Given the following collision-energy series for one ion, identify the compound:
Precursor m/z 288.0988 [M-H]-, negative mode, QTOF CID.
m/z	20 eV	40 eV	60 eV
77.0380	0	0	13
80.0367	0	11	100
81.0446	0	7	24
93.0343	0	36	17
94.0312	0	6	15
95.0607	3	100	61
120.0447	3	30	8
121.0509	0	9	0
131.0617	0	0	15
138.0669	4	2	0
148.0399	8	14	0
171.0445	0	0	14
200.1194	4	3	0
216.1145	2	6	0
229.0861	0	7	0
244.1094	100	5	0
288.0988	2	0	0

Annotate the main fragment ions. 244.1094 C13H14N3O2-, 148.0399 C8H6NO2-, 120.0447 C7H6NO-, 95.0607 C5H7N2-, 94.0312 C5H4NO-, 93.0343 C6H5O-, 81.0446 C4H5N2-
Empirical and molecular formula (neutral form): C14H15N3O4
Proper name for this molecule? 5-(1,2-dimethyl-1H-imidazole-5-carbonyl)-4H,5H,6H,7H-furo[3,2-c]pyridine-4-carboxylic acid
Propose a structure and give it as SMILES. Cc1ncc(C(=O)N2CCc3occc3C2C(=O)O)n1C
